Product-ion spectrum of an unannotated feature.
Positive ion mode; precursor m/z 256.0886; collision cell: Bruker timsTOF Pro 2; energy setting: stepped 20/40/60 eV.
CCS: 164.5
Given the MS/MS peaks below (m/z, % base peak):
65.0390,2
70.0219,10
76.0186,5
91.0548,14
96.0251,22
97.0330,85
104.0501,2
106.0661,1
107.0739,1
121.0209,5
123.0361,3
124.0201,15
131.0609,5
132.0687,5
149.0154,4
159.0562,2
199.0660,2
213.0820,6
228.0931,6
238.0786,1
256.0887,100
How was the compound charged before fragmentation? [M+H]+. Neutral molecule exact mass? 255.0808. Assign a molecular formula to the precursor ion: C14H11FN3O+. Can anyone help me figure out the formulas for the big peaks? 228.0931 C13H11FN3+, 149.0154 C7H2FN2O+, 132.0687 C8H8N2+, 131.0609 C8H7N2+, 97.0330 C5H4FN+, 96.0251 C5H3FN+, 76.0186 C5H2N+. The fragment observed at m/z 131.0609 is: C8H7N2+. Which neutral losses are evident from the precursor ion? CO (carbon monoxide) to 228.0931. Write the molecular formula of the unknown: C14H10FN3O. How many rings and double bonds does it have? 11. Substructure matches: benzene ring, pyridine, aryl fluoride. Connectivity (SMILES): c1cc(C)ccc1-c1noc(-c2cncc(F)c2)n1.
